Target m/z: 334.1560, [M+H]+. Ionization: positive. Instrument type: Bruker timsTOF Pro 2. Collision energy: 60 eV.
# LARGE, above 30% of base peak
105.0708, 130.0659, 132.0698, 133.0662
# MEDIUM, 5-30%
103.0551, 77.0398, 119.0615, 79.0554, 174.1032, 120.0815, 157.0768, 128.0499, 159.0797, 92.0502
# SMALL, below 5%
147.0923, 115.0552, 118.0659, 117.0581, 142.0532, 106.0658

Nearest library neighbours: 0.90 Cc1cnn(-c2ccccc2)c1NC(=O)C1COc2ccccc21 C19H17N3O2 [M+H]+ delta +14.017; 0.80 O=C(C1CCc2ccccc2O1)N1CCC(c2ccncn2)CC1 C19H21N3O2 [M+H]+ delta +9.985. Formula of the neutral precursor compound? C20H19N3O2. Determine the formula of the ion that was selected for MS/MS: C20H20N3O2+. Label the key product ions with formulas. 133.0662 C9H9O+; 130.0659 C9H8N+; 105.0708 C8H9+; 103.0551 C8H7+; 77.0398 C6H5+. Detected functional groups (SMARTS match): amide; benzene ring; pyrazole. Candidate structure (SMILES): c1(-n2ncc(C)c2NC(=O)C2CCOc3ccccc32)ccccc1.
